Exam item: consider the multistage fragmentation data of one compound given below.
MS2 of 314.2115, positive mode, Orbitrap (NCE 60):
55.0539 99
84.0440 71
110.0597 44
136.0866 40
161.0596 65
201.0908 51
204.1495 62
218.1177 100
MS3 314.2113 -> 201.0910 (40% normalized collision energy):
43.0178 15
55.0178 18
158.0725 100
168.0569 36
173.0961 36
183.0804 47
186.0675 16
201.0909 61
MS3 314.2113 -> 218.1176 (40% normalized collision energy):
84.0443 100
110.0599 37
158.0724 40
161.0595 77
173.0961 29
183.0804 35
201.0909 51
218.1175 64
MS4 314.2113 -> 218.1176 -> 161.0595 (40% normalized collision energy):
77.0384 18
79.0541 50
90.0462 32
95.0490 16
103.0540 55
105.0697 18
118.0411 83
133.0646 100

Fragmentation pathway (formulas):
C20H28NO2+ -(C7H15N)-> C13H13O2+
C20H28NO2+ -(C7H12)-> C13H16NO2+ -(C3H7N)-> C10H9O2+
1. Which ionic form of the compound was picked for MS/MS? [M+H]+
2. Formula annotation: C20H27NO2
3. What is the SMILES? COc1ccc(C2CC(=O)C=C(NC3CCCCCC3)C2)cc1
